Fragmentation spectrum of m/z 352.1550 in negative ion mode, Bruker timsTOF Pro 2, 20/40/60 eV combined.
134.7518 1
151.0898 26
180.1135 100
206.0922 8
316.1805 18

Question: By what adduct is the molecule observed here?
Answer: [M+Cl]-
Question: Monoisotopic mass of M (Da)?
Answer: 317.1852
Question: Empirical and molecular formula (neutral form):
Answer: C16H23N5O2
Question: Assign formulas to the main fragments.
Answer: 316.1805 C16H22N5O2-, 206.0922 C10H12N3O2-, 180.1135 C9H14N3O-
Question: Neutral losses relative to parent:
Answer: ClH (hydrogen chloride) to 316.1805
Question: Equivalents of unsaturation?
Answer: 8
Question: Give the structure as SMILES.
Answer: CCc1n[nH]c(=O)c(CNC(=O)NCCn2cccc2)c1CC
